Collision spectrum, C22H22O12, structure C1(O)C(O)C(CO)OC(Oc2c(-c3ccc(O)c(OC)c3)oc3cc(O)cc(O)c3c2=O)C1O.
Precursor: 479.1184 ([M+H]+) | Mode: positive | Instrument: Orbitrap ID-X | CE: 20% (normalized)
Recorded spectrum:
**dominant (> 30 %)** 317.0658
**intermediate (5–30 %)** 85.0280; 145.0492
**minor (≤ 5 %)** 97.0280
